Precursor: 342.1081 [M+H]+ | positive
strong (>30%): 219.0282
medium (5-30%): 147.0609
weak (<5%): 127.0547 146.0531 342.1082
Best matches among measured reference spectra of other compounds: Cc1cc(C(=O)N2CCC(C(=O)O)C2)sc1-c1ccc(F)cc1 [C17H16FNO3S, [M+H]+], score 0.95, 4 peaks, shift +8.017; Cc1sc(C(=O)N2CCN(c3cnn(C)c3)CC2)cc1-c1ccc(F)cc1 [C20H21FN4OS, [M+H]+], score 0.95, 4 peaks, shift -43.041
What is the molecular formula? C18H16FN3OS
Peak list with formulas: 219.0282 C12H8FOS+
Structure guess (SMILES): Cc1sc(C(=O)N(C)Cc2cnccn2)cc1-c1ccc(F)cc1
Which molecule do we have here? 4-(4-fluorophenyl)-N,5-dimethyl-N-[(pyrazin-2-yl)methyl]thiophene-2-carboxamide
MS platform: Bruker timsTOF Pro 2
Collision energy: 20/40/60 eV combined
Collision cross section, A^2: 184.2
